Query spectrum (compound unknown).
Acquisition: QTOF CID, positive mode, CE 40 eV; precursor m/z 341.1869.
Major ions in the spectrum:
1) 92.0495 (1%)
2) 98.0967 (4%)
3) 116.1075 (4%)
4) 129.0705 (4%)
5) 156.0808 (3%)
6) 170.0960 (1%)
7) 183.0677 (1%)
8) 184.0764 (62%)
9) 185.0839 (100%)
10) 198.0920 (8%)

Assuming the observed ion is [M+H]+, M is 341.1869 - 1.0073 = 340.1796 Da.
42 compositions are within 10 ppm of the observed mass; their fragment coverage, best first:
C20H24N2O3 +2.7 ppm, 99%
C11H29N6O2PS -4.1 ppm, 97%
C13H24N8OS +0.7 ppm, 62%
C14H25N6O2P +5.8 ppm, 62%
Looks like C20H24N2O3 is the answer: fragments fit, +2.7 ppm, RDBE 10.
Formulas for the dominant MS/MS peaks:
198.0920 C13H12NO+, loss of C7H13NO2
185.0839 C12H11NO+, loss of C8H14NO2
184.0764 C12H10NO+, loss of C8H15NO2
156.0808 C11H10N+, loss of C9H15NO3
116.1075 C6H14NO+, loss of C14H11NO2
98.0967 C6H12N+, loss of C14H13NO3
Annotation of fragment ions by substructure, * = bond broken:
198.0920 *COc1ccc(Nc2ccccc2)cc1
185.0839 *Oc1ccc(Nc2ccccc2)cc1
184.0764 *Oc1ccc(Nc2ccccc2)cc1
116.1075 *N1CC(C)OC(C)C1
ID: c1cc(Nc2ccccc2)ccc1OCC(=O)N1CC(C)OC(C)C1  FORMULA: C20H24N2O3
